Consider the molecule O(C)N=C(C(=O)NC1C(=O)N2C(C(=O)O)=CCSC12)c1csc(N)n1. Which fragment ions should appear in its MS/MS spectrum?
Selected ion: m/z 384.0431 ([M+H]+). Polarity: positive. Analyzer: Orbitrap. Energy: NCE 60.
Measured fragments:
44.9794, 11 = CHS+
71.9902, 12 = C2H2NS+
99.0012, 10 = C3H3N2S+
125.0043, 100 = C4H3N3S+
126.0121, 75 = C4H4N3S+
127.0199, 15 = C4H5N3S+
140.9993, 15 = C4H3N3OS+
144.0229, 11 = C4H6N3OS+
182.0259, 25
183.0338, 22 = C6H7N4OS+
193.0181, 12 = C7H5N4OS+
199.9949, 12
